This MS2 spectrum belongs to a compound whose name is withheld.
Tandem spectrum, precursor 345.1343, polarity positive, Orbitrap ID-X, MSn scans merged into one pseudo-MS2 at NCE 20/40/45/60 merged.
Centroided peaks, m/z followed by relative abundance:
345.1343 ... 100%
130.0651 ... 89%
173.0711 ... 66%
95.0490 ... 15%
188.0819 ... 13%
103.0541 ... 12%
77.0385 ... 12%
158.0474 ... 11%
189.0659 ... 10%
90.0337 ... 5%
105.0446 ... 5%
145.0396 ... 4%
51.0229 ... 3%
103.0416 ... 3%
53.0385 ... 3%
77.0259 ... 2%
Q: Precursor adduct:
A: [M+H]+
Q: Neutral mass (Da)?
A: 344.1273
Q: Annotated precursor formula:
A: C20H17N4O2+
Q: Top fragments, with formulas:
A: 188.0819 C10H10N3O+; 130.0651 C9H8N+; 77.0385 C6H5+
Q: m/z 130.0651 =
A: C9H8N+
Q: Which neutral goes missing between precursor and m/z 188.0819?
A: C10H7NO
Q: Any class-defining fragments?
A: 130.0651 = indolylmethyl (quinolinium); 77.0385 = phenyl
Q: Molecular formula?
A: C20H16N4O2
Q: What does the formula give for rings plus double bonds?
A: 15
Q: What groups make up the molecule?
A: benzene ring; indole
Q: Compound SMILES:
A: CCc1nc2cc(-c3noc(Cc4c[nH]c5ccccc45)n3)ccc2o1
Q: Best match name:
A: 2-ETHYL-5-{5-[(1H-INDOL-3-YL)METHYL]-1,2,4-OXADIAZOL-3-YL}-1,3-BENZOXAZOLE
